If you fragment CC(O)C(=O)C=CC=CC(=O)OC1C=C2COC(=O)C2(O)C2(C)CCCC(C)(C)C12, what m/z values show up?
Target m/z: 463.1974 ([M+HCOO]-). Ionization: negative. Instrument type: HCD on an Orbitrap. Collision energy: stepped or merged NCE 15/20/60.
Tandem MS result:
LARGE [over 30%]:
169.0506 [C8H9O4-]; 44.9978 [CHO2-]
MEDIUM [5 to 30%]:
151.0400 [C8H7O3-]; 83.0499 [C5H7O-]; 417.1912 [C23H29O7-]; 81.0343 [C5H5O-]; 125.0608 [C7H9O2-]; 107.0503 [C7H7O-]
SMALL [up to 5%]:
97.0656 [C6H9O-]; 69.0342 [C4H5O-]; 463.1985
